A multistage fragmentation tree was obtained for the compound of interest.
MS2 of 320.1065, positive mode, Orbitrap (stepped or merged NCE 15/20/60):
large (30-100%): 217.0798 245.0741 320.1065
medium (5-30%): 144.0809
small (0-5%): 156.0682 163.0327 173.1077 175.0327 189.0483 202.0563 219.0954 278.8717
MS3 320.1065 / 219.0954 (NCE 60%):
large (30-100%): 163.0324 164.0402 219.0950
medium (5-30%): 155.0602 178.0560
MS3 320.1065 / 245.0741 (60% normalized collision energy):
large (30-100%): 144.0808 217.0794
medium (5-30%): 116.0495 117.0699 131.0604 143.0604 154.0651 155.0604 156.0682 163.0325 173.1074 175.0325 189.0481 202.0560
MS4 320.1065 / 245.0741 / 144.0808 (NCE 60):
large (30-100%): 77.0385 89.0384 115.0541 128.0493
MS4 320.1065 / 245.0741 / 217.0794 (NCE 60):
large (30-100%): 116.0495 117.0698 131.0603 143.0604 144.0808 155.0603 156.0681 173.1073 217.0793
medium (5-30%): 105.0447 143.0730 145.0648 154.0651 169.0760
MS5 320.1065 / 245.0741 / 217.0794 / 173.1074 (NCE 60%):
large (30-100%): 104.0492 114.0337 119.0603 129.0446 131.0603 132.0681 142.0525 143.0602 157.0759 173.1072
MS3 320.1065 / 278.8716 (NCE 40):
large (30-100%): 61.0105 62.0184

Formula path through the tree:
C15H18N3O3S+, minus C3H3NO3 gives C12H15N2S+
C15H18N3O3S+, minus C2H5NO2 gives C13H13N2OS+, minus C3H3NOS gives C10H10N+
C15H18N3O3S+, minus C2H5NO2 gives C13H13N2OS+, minus CO gives C12H13N2S+, minus CS gives C11H13N2+
{"adduct": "[M+H]+", "formula": "C15H17N3O3S", "smiles": "N#Cc1cc2c(nc1SCC(=O)NCC(=O)O)CCCCC2", "name": "({[(3-cyano-6,7,8,9-tetrahydro-5H-cyclohepta[b]pyridin-2-yl)sulfanyl]acetyl}amino)acetic acid"}
